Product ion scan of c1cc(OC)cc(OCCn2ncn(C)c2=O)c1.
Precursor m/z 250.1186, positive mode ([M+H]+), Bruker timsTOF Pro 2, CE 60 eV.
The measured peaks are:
ABUNDANT (above 30% of base peak) | 69.0445,126.0673 [C5H8N3O+]
LESS ABUNDANT (5-30%) | 77.0391 [C6H5+],79.0524,90.0462 [C7H6+],91.0539 [C7H7+],92.0268 [C4H2N3+],107.0512 [C7H7O+],110.0367 [C4H4N3O+]
LOW ABUNDANCE (below 5%) | 64.0314 [C5H4+],94.0437 [C6H6O+],119.0497 [C8H7O+]
CCS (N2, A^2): 155.5
